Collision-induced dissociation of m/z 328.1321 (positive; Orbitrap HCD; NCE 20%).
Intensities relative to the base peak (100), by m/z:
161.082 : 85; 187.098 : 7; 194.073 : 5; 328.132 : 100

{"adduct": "[M+H]+", "formula": "C17H18ClN5", "fragments": "194.073 C11H13ClN+; 187.098 C10H11N4+; 161.082 C8H9N4+", "smiles": "Cc1ccc(Cl)cc1N1CCN(c2nccn3nccc23)CC1"}
